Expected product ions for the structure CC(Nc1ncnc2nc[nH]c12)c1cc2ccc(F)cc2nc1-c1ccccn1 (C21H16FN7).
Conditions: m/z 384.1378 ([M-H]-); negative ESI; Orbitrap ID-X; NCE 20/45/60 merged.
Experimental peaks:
mass_to_charge: [106.0282, 107.0361, 132.0314, 133.0392, 134.0470, 160.0628, 384.1361]
I: [50, 22, 145, 871, 136, 116, 1000]
